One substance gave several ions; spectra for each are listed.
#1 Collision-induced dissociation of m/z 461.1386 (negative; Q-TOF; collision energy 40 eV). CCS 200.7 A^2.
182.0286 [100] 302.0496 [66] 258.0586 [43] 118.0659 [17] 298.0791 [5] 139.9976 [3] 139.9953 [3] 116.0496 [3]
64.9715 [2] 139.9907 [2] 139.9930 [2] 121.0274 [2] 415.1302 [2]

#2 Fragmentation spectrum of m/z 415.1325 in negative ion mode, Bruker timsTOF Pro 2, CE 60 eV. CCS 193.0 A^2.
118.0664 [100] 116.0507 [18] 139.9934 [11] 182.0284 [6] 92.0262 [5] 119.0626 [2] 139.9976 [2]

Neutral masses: 416.1404 from 461.1386 as [M+HCOO]-; 416.1398 from 415.1325 as [M-H]-.
Question: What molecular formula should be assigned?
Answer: C21H24N2O5S
Question: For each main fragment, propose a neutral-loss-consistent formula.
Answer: from the [M-H]- precursor, 182.0284 C8H8NO2S-, 139.9934 C6H4O2S-, 118.0664 C8H8N-, 116.0507 C8H6N-, 92.0262 C6H4O-
Question: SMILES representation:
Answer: N(C(=O)COC(=O)c1cccc(S(=O)(=O)N2CCc3ccccc32)c1)C(C)(C)C
